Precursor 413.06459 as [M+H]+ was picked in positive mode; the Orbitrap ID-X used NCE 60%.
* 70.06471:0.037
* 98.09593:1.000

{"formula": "C16H21BrN4O2S", "precursor_ion": "C16H22BrN4O2S+", "fragments": "98.09593 C6H12N+; 70.06471 C4H8N+", "smiles": "O=C(CCN1CCCCC1)NNC(=S)NC(=O)c1ccc(Br)cc1"}
